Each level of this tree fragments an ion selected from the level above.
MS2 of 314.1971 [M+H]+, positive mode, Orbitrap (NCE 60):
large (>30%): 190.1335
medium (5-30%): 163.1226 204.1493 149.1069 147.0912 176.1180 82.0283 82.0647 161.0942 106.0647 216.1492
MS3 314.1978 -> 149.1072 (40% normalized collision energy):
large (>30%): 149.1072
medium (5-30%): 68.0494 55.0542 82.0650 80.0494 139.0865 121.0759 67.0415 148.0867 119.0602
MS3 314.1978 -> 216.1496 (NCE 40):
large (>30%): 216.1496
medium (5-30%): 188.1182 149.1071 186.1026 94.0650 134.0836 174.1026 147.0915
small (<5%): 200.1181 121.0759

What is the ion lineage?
C17H24N5O+ -(C8H11N3O)-> C9H13N2+
C17H24N5O+ -(C4H6N2O)-> C13H18N3+
1. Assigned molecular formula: C17H23N5O
2. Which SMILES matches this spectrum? c1(C2CC2)nc(C)c(C)c(N2CCN(Cc3cocn3)CC2)n1
